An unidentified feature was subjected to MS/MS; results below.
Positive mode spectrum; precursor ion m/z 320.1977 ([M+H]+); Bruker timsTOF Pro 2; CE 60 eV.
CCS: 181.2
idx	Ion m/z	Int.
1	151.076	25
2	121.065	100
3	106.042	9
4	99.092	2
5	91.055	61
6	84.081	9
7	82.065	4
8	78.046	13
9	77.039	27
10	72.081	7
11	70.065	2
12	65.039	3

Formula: C17H25N3O3
Name: N-[(2,4-dimethoxyphenyl)methyl]-1,4-diazabicyclo[3.2.2]nonane-4-carboxamide
Smiles: COc1ccc(CNC(=O)N2CCN3CCC2CC3)c(OC)c1
